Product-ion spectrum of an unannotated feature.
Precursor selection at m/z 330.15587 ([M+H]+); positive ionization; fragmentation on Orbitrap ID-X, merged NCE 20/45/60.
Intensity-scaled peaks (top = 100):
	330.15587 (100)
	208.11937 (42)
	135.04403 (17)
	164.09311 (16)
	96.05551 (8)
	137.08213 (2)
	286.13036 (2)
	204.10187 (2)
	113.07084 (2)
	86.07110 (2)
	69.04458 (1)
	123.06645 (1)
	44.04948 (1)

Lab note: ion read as [M+H]+, so M = 330.15587 - 1.0073 = 329.1486 Da.
Got 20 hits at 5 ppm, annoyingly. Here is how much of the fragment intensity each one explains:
C16H19N5O3 -0.6 ppm, 100%
C16H27NO2S2 +0.8 ppm, 64%
C11H20ClN9O +2.0 ppm, 100%
C10H20N9O2P +2.5 ppm, 100%
C13H20FN5O4 -4.1 ppm, 100%
Equal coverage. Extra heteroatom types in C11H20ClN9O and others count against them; C16H19N5O3 stands (-0.6 ppm, RDBE 10).
So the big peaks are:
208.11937 C9H14N5O+, loss of C7H6O2
164.09311 C7H10N5+, loss of C9H10O3
135.04403 C8H7O2+, loss of C8H13N5O; methylenedioxybenzyl or methoxybenzoyl
Taken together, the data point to n1c(N2CCOCC2)nc(N)c(Cc2ccc3c(c2)OCO3)c1N (C16H19N5O3).
